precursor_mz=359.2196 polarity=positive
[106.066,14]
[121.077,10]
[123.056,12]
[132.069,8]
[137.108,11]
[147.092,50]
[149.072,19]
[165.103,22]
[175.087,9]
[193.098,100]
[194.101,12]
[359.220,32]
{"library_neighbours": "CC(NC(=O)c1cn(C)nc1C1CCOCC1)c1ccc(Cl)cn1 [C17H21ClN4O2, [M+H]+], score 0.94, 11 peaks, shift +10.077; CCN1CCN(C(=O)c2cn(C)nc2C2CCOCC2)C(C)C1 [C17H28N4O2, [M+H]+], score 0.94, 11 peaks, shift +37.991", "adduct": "[M+H]+", "formula": "C18H26N6O2", "fragments": "193.098 C10H13N2O2+; 165.103 C9H13N2O+; 149.072 C8H9N2O+; 147.092 C9H11N2+; 137.108 C8H13N2+; 123.056 C6H7N2O+; 121.077 C7H9N2+; 106.066 C7H8N+", "rdbe": "9", "smiles": "Cn1cc(C(=O)N2CCCC(Cn3cncn3)C2)c(C2CCOCC2)n1", "instrument": "Bruker timsTOF Pro 2", "collision_energy": "stepped 20/40/60 eV", "ccs": "178.8"}
